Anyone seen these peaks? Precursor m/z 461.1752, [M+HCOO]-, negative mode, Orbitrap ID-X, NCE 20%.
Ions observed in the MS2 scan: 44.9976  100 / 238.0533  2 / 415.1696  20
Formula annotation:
C22H28N2O4S
Proposed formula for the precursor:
C23H29N2O6S-
Fragment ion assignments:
415.1696 C22H27N2O4S-
What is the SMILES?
CCS(=O)(=O)c1ccc(C(C)NC(=O)N2CCCc3cc(OC)ccc3C2)cc1
